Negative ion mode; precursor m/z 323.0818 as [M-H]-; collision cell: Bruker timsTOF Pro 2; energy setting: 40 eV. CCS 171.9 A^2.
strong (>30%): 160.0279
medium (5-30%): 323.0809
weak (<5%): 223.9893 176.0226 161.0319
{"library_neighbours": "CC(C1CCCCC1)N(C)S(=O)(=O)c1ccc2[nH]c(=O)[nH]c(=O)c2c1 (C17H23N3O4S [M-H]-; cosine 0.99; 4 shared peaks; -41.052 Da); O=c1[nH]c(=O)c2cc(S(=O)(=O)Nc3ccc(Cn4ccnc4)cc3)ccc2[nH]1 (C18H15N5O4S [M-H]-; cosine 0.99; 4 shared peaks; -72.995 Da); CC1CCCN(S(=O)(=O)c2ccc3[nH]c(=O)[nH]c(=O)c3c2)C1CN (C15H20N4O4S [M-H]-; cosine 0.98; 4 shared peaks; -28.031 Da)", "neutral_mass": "324.0892", "formula": "C13H16N4O4S", "rdbe": "8", "smiles": "O=S(=O)(c1ccc2[nH]c(=O)[nH]c(=O)c2c1)N1CCCC1CN"}
